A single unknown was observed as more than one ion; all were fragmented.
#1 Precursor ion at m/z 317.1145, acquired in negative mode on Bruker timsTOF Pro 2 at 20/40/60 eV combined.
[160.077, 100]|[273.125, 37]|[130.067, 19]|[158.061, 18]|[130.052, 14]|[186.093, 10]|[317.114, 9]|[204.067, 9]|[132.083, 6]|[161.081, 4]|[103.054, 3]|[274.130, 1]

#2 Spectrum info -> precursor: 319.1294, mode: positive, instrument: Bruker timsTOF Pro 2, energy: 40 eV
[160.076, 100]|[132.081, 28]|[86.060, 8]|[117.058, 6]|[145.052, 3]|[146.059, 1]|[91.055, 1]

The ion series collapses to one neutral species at 318.1218 from 317.1145 as [M-H]-, 318.1221 from 319.1294 as [M+H]+.
Question: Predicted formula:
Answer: C16H18N2O5
Question: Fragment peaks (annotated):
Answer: from the [M+H]+ precursor, 160.076 C10H10NO+, 132.081 C9H10N+, 117.058 C8H7N+, 86.060 C4H8NO+
Question: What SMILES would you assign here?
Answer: CN1C(=O)CC(C(=O)N2CCOCC2C(=O)O)c2ccccc21
Question: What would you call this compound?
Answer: 4-(1-methyl-2-oxo-1,2,3,4-tetrahydroquinoline-4-carbonyl)morpholine-3-carboxylic acid
